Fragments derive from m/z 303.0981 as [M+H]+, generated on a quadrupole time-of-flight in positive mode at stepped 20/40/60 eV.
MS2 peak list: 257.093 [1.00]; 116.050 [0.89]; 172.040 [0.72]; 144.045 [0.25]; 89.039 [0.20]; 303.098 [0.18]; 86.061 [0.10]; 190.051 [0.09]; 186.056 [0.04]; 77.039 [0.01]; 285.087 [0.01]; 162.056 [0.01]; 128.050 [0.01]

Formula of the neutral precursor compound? C15H14N2O5
Does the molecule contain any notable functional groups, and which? carboxylic acid; amide; benzene ring; morpholine
Structural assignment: O=C(O)C1COCCN1C(=O)c1coc(-c2ccccc2)n1
Any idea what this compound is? 4-(2-phenyl-1,3-oxazole-4-carbonyl)morpholine-3-carboxylic acid
